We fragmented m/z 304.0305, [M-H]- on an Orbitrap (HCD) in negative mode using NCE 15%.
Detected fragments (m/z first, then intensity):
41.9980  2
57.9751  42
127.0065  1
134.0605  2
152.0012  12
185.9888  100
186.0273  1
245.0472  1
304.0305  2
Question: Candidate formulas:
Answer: C16H13Cl2NO (+1.2 ppm), C9H6F3N5O4 (+1.9 ppm), C10H2F3N9 (-2.5 ppm), C11H12FNO6S (+2.8 ppm), C14H12ClN3OS (-3.9 ppm); 30 CHNOPSFCl formulas within 5 ppm
Question: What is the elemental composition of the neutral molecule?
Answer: C14H12ClN3OS
Question: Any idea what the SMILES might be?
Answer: O=C(Cc1ccccc1)NC(=S)Nc1ccc(Cl)cn1
